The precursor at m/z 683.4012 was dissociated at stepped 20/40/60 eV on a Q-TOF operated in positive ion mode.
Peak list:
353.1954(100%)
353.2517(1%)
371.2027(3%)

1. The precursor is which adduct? [2M+Na]+
2. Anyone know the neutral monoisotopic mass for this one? 330.2056
3. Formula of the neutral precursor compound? C18H26N4O2
4. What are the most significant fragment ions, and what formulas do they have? 353.1954 C18H26N4NaO2+
